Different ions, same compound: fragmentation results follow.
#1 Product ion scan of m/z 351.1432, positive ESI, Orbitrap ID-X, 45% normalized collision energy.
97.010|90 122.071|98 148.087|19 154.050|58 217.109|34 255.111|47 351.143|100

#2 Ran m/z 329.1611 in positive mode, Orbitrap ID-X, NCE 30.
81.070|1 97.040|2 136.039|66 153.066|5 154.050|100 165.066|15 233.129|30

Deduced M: 328.1540 from 351.1432 as [M+Na]+, 328.1538 from 329.1611 as [M+H]+.
Suggest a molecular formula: C17H20N4O3. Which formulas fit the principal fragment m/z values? from the [M+Na]+ precursor, 255.111 C13H16N2NaO2+, 148.087 C8H10N3+. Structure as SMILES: Cn1cccc(C(=O)N2CCC(COc3ncccn3)CC2)c1=O.
